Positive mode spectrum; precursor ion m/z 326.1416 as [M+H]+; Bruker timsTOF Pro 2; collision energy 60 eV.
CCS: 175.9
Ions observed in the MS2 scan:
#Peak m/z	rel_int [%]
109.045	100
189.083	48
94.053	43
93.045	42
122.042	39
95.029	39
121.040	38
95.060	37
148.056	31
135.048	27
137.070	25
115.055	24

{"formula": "C17H16FN5O", "smiles": "Cc1nnccc1C(=O)NCCc1ccn(-c2ccc(F)cc2)n1"}
